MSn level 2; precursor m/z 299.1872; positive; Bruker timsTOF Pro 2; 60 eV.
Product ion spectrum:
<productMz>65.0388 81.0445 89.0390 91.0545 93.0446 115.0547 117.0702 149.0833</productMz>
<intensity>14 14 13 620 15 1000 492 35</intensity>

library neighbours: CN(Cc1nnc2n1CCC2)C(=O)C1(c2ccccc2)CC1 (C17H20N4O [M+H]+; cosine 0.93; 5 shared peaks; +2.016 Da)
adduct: [M+H]+
candidate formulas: C17H22N4O (+1.9 ppm), C15H27N2O2P (-3.7 ppm), C16H26O5 (+6.4 ppm); 18 CHNOPSFCl formulas within 10 ppm
formula: C17H22N4O
rdbe: 9
smiles: COC1CC(c2nc(C)n[nH]2)N(CC=Cc2ccccc2)C1
name: 5-[(2S,4R)-4-methoxy-1-(3-phenylprop-2-en-1-yl)pyrrolidin-2-yl]-3-methyl-1H-1,2,4-triazole
